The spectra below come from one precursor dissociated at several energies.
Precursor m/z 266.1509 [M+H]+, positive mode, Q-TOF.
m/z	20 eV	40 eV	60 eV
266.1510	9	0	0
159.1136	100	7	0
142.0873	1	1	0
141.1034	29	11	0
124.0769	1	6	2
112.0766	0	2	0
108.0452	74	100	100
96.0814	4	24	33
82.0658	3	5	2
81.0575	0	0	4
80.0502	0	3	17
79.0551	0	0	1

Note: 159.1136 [C7H15N2O2+] is the top peak at low CE, replaced by 108.0452 [C6H6NO+] once the energy is high.
1. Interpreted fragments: 159.1136 C7H15N2O2+; 141.1034 C7H13N2O+; 108.0452 C6H6NO+; 96.0814 C6H10N+; 80.0502 C5H6N+
2. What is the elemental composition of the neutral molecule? C13H19N3O3
3. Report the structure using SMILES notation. N1(C(=O)c2cc[nH]c2C)CCCC(O)(CC(N)=O)C1
